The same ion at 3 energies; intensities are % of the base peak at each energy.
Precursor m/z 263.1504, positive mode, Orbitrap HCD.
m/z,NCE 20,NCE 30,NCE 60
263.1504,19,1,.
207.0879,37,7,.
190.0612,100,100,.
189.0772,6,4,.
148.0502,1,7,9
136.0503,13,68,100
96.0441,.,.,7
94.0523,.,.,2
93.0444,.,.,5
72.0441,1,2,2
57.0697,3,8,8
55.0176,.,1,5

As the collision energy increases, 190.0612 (C9H8N3O2+) gives way to 136.0503 (C6H6N3O+) as the dominant ion.
Question: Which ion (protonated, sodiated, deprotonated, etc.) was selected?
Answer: [M+H]+
Question: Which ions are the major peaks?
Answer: 207.0879 C9H11N4O2+, 190.0612 C9H8N3O2+, 136.0503 C6H6N3O+
Question: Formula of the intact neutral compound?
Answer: C13H18N4O2
Question: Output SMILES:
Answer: CC(C)(C)NC(=O)CCn1nc2ccccn2c1=O
